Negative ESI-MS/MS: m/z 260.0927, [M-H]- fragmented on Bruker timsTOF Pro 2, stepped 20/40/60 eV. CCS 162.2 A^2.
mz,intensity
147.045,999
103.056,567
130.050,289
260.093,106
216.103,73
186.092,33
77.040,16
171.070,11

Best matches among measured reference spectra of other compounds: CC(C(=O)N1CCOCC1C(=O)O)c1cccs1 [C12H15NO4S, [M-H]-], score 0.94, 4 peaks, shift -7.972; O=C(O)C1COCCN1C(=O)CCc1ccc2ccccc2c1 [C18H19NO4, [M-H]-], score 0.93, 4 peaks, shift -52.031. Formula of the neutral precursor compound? C14H15NO4. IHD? 8. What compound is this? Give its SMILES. O=C(O)C1COCCN1C(=O)C1Cc2ccccc21.
